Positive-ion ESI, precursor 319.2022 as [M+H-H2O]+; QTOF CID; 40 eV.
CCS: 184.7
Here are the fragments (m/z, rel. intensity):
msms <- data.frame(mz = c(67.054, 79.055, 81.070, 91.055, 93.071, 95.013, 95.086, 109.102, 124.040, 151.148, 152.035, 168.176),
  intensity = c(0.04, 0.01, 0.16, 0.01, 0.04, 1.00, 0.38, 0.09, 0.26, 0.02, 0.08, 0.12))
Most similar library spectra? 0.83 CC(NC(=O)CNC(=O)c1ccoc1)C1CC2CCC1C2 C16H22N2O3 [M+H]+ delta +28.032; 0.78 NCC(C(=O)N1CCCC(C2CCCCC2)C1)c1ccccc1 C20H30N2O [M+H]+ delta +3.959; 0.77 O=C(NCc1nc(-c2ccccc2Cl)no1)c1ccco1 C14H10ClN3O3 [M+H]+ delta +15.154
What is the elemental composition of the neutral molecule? C18H28N2O4
Elucidated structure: CC(C)(C)C1CCC(O)(CNC(=O)CNC(=O)c2ccoc2)CC1
